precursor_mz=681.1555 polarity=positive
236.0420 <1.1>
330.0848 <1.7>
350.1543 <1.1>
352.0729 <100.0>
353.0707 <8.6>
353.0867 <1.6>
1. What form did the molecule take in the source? [2M+Na]+
2. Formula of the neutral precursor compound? C16H15N3O3S
3. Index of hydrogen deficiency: 11
4. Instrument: Bruker timsTOF Pro 2
5. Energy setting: stepped 20/40/60 eV
6. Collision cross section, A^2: 250.3
